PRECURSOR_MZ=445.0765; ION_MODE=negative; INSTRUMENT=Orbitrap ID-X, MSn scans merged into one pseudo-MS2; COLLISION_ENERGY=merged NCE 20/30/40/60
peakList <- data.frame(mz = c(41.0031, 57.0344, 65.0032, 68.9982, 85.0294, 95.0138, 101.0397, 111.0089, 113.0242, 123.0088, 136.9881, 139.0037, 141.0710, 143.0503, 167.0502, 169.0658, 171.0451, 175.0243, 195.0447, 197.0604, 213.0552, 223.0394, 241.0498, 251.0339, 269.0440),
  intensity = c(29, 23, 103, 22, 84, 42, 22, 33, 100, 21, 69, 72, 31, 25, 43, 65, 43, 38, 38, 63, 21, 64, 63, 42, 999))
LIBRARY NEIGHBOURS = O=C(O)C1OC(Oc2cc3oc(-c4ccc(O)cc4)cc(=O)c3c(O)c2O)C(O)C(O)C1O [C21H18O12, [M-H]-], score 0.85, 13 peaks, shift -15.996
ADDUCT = [M-H]-
FORMULA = C21H18O11
FRAGMENTS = 139.0037 C6H3O4-; 136.9881 C6HO4-; 113.0242 C5H5O3-; 85.0294 C4H5O2-; 65.0032 C4HO-
DIAGNOSTIC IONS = 175.0243 = glucuronate minus water; 113.0242 = hexuronic-acid or hexose ring fragment
RDBE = 13
SMILES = O=C(O)C1OC(Oc2cc3oc(-c4ccccc4)cc(=O)c3c(O)c2O)C(O)C(O)C1O
NAME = Baicalin
MAIN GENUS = Scutellaria
